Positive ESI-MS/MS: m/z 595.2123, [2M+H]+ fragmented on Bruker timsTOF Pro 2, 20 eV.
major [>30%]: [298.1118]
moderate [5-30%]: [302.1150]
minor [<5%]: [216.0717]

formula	C14H19NO4S
fragments	298.1118 C14H20NO4S+
